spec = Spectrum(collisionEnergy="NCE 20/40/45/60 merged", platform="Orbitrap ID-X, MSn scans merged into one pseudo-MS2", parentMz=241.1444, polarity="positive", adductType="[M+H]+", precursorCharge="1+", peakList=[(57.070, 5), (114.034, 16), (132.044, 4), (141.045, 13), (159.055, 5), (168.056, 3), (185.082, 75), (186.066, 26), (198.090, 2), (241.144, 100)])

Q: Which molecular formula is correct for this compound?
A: C14H16N4
Q: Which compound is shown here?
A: Imiquimod
Q: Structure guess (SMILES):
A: CC(C)Cn1cnc2c(N)nc3ccccc3c21
